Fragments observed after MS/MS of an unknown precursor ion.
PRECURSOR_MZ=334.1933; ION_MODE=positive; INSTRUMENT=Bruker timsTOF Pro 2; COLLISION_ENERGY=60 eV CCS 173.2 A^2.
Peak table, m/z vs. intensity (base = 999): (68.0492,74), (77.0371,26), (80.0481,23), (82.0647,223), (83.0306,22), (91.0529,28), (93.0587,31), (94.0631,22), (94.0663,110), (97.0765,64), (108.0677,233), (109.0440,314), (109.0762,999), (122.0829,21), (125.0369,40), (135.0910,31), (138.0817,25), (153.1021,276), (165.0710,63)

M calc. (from [M+H]+): 334.1933 - 1.0073 = 333.1860 Da
Of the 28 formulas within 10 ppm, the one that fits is C18H24FN3O2 (+2.3 ppm, RDBE 8).
Assigned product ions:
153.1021 C8H13N2O+, loss of C10H12FNO
109.0762 C6H9N2+, loss of C12H16FNO2
109.0440 C7H6F+, loss of C11H19N3O2; fluorobenzyl
108.0677 C6H8N2+, loss of C12H17FNO2
97.0765 C5H9N2+, loss of C13H16FNO2
82.0647 C5H8N+, loss of C13H17FN2O2
68.0492 C4H6N+, loss of C14H19FN2O2
Observed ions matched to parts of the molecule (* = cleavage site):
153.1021 *Cc1c(C)nn(CCO)c1C
97.0765 *c1c(C)nn(*)c1C
The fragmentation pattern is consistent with Cc1nn(CCO)c(C)c1CNC1CCCOc2ccc(F)cc21, formula C18H24FN3O2.
